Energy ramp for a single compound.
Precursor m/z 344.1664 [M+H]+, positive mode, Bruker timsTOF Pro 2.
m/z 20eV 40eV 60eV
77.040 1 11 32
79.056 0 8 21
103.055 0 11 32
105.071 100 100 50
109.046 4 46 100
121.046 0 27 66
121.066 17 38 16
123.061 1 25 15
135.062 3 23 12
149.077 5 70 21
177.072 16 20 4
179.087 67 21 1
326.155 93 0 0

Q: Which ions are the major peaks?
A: 326.155 C20H21FNO2+; 179.087 C11H12FO+; 177.072 C11H10FO+; 149.077 C10H10F+; 135.062 C9H8F+; 123.061 C8H8F+; 121.046 C8H6F+; 109.046 C7H6F+
Q: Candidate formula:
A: C20H22FNO3
Q: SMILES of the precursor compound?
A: O=C(NCc1cccc(CO)c1)C1(c2ccc(F)cc2)CCOCC1
